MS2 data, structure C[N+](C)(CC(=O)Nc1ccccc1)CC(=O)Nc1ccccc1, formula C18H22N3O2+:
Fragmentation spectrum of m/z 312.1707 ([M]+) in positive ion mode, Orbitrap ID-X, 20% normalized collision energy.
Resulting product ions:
58.065 14
179.118 17
312.170 100
